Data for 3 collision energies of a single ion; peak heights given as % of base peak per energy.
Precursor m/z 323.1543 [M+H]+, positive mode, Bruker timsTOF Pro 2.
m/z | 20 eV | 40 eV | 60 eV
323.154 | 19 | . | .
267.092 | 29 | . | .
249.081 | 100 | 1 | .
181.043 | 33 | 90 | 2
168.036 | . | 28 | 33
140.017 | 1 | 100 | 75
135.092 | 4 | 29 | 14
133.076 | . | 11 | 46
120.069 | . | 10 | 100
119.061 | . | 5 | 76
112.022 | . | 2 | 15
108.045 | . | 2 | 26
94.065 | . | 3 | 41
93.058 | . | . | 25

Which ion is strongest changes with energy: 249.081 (C11H13N4OS+) at the low end, 120.069 (C7H8N2+) at the high end.
1. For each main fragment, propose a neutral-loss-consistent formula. 267.092 C11H15N4O2S+, 249.081 C11H13N4OS+, 181.043 C8H9N2OS+, 168.036 C7H8N2OS+, 135.092 C8H11N2+, 133.076 C8H9N2+, 120.069 C7H8N2+, 119.061 C7H7N2+
2. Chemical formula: C15H22N4O2S
3. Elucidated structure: CN(CCn1cccn1)c1ccc(S(=O)(=O)C(C)(C)C)nc1
